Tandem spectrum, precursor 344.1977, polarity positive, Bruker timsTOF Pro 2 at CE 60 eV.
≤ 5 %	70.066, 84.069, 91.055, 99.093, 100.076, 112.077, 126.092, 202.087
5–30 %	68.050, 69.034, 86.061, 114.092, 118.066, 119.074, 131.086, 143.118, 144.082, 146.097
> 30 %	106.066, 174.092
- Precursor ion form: [M+H]+
- What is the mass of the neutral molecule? 343.1896
- Fragment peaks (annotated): 174.092 C11H12NO+; 146.097 C10H12N+; 131.086 C10H11+; 119.074 C8H9N+; 118.066 C8H8N+; 114.092 C6H12NO+; 106.066 C7H8N+; 86.061 C4H8NO+
- Fragment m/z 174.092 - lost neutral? C8H14N2O2
- what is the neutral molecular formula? C19H25N3O3
- how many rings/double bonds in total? 9
- What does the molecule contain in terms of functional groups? amide; lactam; tertiary amine; benzene ring; morpholine; pyrrolidine
- SMILES: CN1CCOC2CN(C(=O)Cc3ccc(N4CCCC4=O)cc3)CC21
